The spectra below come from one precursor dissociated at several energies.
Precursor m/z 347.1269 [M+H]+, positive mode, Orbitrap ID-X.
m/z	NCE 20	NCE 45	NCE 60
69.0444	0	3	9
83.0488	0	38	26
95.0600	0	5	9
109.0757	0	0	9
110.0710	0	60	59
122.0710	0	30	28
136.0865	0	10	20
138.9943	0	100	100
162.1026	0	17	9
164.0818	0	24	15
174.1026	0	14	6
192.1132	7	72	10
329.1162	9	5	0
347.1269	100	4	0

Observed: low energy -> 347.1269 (C17H20ClN4O2+) base peak; high energy -> 138.9943 (C7H4ClO+) base peak.
{"fragments": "192.1132 C10H14N3O+, 174.1026 C10H12N3+, 164.0818 C8H10N3O+, 162.1026 C9H12N3+, 138.9943 C7H4ClO+, 136.0865 C7H10N3+, 122.0710 C6H8N3+, 110.0710 C5H8N3+", "formula": "C17H19ClN4O2", "smiles": "Cc1nccc(NC2COCCC2NC(=O)c2ccc(Cl)cc2)n1"}
